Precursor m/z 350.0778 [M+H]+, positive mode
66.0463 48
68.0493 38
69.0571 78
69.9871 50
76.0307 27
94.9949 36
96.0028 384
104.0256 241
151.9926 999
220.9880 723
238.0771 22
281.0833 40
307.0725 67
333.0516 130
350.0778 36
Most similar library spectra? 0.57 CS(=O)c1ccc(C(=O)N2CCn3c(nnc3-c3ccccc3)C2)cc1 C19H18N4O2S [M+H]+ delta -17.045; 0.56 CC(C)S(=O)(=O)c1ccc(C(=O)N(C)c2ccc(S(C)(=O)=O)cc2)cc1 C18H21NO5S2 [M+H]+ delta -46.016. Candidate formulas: C13H14F3N3O3S (-0.8 ppm), C10H13ClFN7O4 (+1.0 ppm), C16H13F2N3O2S (+2.5 ppm), C13H17ClF5NS (+4.3 ppm); 51 CHNOPSFCl formulas within 5 ppm. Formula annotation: C13H14F3N3O3S. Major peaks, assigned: 333.0516 C13H12F3N2O3S+, 220.9880 C8H4F3O2S+, 69.0571 C4H7N+. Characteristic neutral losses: H3N (ammonia) to 333.0516. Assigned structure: NC(=O)NC1CCN(C(=O)c2ccccc2[S+]([O-])C(F)(F)F)C1. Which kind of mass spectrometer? Orbitrap ID-X, MSn scans merged into one pseudo-MS2. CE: stepped or merged NCE 15/20/40/60.
